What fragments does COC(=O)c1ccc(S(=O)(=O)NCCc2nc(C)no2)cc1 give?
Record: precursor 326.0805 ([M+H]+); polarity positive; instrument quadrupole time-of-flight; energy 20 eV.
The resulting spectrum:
Peak m/z	RA (%)	Annotation
326.081	30	C13H16N3O5S+
312.065	3	C12H14N3O5S+
308.071	7	C13H14N3O4S+
294.055	100	C12H12N3O4S+
228.033	3	C9H10NO4S+
199.007	15	C8H7O4S+
183.011	6	C8H7O3S+
163.051	5
135.044	10	C8H7O2+
111.056	21	C5H7N2O+
99.056	11	C4H7N2O+
